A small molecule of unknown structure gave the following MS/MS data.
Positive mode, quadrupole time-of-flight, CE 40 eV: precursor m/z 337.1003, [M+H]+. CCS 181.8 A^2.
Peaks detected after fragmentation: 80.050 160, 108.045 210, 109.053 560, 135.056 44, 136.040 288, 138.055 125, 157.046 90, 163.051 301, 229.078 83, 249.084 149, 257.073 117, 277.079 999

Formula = C16H14F2N2O4
Rdbe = 10
Smiles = COC(=O)C(NC(=O)c1ccn(C)c(=O)c1)c1cc(F)ccc1F
Name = methyl 2-(2,5-difluorophenyl)-2-[(1-methyl-2-oxo-1,2-dihydropyridin-4-yl)formamido]acetate
